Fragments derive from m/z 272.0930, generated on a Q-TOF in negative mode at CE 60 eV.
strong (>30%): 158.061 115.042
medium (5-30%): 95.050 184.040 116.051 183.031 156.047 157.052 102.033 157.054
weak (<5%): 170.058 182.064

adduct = [M-H]-
formula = C15H15NO4
fragments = 184.040 C11H6NO2-, 182.064 C12H8NO-, 116.051 C8H6N-, 95.050 C6H7O-
smiles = CCc1ccc(C(=O)N(C)c2ccccc2C(=O)O)o1
